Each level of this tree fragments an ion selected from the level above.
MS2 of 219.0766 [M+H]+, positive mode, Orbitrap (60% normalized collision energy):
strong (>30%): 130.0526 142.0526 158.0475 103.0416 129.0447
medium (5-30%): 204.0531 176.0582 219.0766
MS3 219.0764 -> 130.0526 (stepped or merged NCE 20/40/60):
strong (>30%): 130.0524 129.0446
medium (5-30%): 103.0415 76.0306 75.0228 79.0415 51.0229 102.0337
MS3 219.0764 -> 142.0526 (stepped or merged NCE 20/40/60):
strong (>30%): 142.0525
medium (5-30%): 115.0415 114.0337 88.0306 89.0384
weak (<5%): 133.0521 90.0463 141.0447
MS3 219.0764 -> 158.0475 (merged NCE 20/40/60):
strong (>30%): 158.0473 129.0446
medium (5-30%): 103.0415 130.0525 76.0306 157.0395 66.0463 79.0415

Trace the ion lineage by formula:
C11H11N2O3+ -(C3H5O3)-> C8H6N2+
C11H11N2O3+ -(C2H5O3)-> C9H6N2+
C11H11N2O3+ -(C2H5O2)-> C9H6N2O+
Q: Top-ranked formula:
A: C11H10N2O3
Q: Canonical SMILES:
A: COc1cccc(-n2ccc(C(=O)O)n2)c1
